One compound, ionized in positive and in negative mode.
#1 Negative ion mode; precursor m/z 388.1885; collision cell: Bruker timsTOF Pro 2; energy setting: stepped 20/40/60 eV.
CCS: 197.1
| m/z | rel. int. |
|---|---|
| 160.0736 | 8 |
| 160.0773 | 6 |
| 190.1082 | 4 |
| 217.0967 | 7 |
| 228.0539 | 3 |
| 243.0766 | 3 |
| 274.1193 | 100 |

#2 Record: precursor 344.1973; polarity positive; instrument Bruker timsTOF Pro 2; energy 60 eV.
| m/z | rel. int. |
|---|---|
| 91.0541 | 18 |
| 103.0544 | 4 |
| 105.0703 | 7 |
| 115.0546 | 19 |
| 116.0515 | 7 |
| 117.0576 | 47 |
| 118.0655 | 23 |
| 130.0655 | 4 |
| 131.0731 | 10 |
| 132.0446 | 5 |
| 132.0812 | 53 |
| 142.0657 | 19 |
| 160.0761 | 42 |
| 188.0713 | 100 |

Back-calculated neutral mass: 343.1903 from 388.1885 as [M+HCOO]-; 343.1900 from 344.1973 as [M+H]+.
Formula: C19H25N3O3
Fragments: from the [M+HCOO]- precursor, 274.1193 C14H16N3O3-, 243.0766 C13H11N2O3-, 217.0967 C12H13N2O2-, 160.0773 C10H10NO-
Name: N-methyl-2-[1-(1-methyl-2-oxo-1,2,3,4-tetrahydroquinolin-6-yl)-N-(3-methylbut-3-en-1-yl)formamido]acetamide
Smiles: O=C(CN(CCC(=C)C)C(=O)c1ccc2c(c1)CCC(=O)N2C)NC
